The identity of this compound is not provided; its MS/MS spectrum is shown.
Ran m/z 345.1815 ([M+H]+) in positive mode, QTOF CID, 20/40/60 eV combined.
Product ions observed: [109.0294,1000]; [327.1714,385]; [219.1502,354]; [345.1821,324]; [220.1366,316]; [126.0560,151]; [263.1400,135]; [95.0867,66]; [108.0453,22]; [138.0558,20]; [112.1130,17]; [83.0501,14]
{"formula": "C19H24N2O4", "smiles": "Cc1coc(C(=O)NC2CCCCCC2NC(=O)c2cc(C)co2)c1"}
